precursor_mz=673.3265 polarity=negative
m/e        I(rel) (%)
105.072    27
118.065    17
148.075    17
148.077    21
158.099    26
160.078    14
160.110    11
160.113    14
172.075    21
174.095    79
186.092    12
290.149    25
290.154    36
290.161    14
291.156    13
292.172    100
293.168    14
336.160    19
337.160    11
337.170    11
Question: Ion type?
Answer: [2M-H]-
Question: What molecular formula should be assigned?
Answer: C21H23NO3
Question: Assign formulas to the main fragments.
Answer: 292.172 C20H22NO-; 174.095 C11H12NO-; 105.072 C8H9-
Question: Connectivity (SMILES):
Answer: Cc1ccc(C(=O)N2CCC(c3ccccc3C(=O)O)CC2)cc1C
Question: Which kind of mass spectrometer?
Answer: Bruker timsTOF Pro 2
Question: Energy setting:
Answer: 60 eV
Question: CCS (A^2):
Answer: 266.7
